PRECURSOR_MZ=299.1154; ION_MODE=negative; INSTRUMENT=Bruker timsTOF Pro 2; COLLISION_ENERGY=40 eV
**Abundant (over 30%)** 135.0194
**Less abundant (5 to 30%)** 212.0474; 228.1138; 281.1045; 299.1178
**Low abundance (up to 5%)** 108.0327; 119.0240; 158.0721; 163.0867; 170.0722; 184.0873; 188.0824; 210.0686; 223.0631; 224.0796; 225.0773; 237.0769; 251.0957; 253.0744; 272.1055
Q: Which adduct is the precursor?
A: [M-H]-
Q: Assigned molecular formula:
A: C15H16N4O3
Q: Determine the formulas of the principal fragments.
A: 281.1045 C15H13N4O2-; 212.0474 C11H6N3O2-; 170.0722 C10H8N3-; 163.0867 C9H11N2O-; 135.0194 C6H3N2O2-; 119.0240 C6H3N2O-
Q: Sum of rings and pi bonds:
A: 10
Q: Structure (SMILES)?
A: O=C(Nc1ncccc1O)c1ccc(N2CCOCC2)nc1
Q: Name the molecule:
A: N-(3-hydroxypyridin-2-yl)-6-(morpholin-4-yl)pyridine-3-carboxamide
